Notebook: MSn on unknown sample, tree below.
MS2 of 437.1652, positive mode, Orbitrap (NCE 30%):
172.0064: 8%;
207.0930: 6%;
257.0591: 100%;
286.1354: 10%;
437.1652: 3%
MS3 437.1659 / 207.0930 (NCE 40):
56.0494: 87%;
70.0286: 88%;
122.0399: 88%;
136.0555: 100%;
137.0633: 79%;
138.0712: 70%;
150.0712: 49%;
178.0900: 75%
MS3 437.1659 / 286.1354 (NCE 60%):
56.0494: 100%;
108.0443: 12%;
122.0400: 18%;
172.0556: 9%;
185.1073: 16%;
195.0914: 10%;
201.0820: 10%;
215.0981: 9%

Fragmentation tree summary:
C20H26FN4O4S+, minus C9H14N2O3S gives C11H12FN2O+
C20H26FN4O4S+, minus C4H9NO3S gives C16H17FN3O+
Question: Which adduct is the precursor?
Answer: [M+H]+
Question: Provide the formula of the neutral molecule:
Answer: C20H25FN4O4S
Question: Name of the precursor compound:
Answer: 4-({5-[4-(4-FLUOROPHENYL)PIPERAZINE-1-CARBONYL]-1-METHYL-1H-PYRROL-3-YL}SULFONYL)MORPHOLINE
Question: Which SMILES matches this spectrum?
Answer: Cn1cc(S(=O)(=O)N2CCOCC2)cc1C(=O)N1CCN(c2ccc(F)cc2)CC1
